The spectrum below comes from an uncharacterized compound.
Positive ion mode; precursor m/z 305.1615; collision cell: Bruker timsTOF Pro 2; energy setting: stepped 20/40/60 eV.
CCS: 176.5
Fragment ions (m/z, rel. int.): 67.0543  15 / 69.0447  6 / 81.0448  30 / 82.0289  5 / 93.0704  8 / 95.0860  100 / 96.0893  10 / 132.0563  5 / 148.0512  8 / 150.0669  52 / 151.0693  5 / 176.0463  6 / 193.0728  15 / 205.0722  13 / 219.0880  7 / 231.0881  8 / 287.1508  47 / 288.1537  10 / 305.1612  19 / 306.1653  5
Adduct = [M+H]+
Formula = C15H20N4O3
Smiles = CC1(C)CCC(CNC(=O)c2cc(Cn3cccn3)on2)O1
